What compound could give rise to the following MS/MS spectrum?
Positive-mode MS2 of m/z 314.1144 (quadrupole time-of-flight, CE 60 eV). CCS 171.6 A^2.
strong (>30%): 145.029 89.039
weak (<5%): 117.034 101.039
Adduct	[M+H]+
Formula	C16H15N3O4
Smiles	Cc1nnc(C2COCCN2C(=O)c2cc3ccccc3o2)o1
Name	4-(1-benzofuran-2-carbonyl)-3-(5-methyl-1,3,4-oxadiazol-2-yl)morpholine
